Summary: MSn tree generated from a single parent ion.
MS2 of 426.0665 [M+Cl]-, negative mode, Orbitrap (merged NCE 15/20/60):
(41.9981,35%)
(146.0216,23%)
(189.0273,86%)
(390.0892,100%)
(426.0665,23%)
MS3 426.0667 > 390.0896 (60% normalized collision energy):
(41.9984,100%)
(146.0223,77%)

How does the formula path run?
C19H16ClF3N3OS- -(ClH)-> C19H15F3N3OS-
Q: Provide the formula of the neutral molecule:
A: C19H16F3N3OS
Q: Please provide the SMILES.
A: Cc1sc(CCNC(=O)c2ccc(C(F)(F)F)nc2)nc1-c1ccccc1
